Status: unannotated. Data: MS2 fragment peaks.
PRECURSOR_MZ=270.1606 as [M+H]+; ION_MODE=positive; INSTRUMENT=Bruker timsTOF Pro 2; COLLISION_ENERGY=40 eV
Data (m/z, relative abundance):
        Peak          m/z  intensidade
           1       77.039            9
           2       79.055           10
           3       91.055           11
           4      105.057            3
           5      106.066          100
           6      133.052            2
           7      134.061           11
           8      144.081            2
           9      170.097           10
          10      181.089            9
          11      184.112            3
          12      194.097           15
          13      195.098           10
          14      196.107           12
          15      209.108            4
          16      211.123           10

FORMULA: C16H19N3O
SMILES: CNCc1cccc(NC(=O)Cc2ccc(C)nc2)c1
